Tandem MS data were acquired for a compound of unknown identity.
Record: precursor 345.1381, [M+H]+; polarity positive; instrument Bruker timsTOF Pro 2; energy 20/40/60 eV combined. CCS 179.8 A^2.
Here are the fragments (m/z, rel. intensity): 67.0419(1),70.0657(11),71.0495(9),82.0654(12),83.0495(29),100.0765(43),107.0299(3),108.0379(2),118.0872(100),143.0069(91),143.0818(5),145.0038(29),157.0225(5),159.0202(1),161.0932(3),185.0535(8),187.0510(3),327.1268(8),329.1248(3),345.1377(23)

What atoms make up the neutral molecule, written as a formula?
C16H22ClFN2O3
SMILES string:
CC(C)C(NC(=O)NCC1(O)CCOC1)c1ccc(Cl)cc1F
